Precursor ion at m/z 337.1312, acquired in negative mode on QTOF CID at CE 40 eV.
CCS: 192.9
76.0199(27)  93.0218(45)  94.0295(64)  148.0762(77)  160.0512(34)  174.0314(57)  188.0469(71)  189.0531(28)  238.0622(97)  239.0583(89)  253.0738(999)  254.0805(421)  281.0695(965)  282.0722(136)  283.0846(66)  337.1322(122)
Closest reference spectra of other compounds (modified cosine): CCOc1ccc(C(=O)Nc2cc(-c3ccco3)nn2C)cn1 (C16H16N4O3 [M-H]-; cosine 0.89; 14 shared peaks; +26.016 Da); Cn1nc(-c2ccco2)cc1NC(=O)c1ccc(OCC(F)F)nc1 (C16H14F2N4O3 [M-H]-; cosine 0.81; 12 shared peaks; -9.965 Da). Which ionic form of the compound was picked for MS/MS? [M-H]-. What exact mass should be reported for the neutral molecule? 338.1379. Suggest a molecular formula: C18H18N4O3. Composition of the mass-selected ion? C18H17N4O3-. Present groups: amide, pyridine, furan, pyrazole. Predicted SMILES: C(=O)(Nc1cc(-c2ccco2)nn1C)c1ccc(OCC2CC2)nc1.
